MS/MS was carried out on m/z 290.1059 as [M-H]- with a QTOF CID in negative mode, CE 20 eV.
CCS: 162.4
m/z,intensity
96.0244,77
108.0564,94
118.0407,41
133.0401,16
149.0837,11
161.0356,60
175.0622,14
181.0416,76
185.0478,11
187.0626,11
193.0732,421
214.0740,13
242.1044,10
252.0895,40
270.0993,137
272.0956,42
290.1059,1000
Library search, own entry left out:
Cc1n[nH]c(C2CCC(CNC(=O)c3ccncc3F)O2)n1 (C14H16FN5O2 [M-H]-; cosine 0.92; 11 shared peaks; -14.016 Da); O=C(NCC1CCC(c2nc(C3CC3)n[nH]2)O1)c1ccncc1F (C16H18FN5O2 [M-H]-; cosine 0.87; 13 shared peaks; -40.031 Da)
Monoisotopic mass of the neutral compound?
291.1132
Candidate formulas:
C13H14FN5O2 (+0.1 ppm), C12H19ClFN3O2 (-6.2 ppm), C15H17NO5 (+8.6 ppm); 29 CHNOPSFCl formulas within 10 ppm
Chemical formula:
C13H14FN5O2
Exercise: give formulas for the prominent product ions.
270.0993 C13H12N5O2-; 193.0732 C8H9N4O2-; 108.0564 C5H6N3-
Enter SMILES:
O=C(NCC1CCC(c2ncn[nH]2)O1)c1ccncc1F
